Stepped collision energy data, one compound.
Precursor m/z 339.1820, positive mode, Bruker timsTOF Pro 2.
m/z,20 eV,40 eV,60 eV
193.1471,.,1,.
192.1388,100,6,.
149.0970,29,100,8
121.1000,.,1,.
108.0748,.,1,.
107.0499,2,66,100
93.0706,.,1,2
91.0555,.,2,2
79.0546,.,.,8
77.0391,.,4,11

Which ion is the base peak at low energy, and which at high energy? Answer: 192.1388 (C12H18NO+) and 107.0499 (C7H7O+), respectively.
{"adduct": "[M+H]+", "fragments": "192.1388 C12H18NO+, 149.0970 C10H13O+, 107.0499 C7H7O+, 77.0391 C6H5+", "formula": "C19H22N4O2", "smiles": "CC(C)Oc1cccc(CN(C)Cc2nc(-c3ccccn3)no2)c1"}
